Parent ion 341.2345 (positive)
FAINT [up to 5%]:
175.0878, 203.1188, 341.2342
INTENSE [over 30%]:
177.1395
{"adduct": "[M+H]+", "candidate_formulas": "C20H28N4O (+2.7 ppm), C16H33FO6 (+3.3 ppm), C12H32N6O3S (+4.6 ppm); 20 CHNOPSFCl formulas within 10 ppm", "formula": "C20H28N4O", "fragments": "177.1395 C11H17N2+", "rdbe": "9", "smiles": "c1ccc(N2CCCN(C(=O)NCC3CCC(C#N)CC3)CC2)cc1", "instrument": "Bruker timsTOF Pro 2", "collision_energy": "20 eV", "ccs": "183.9"}
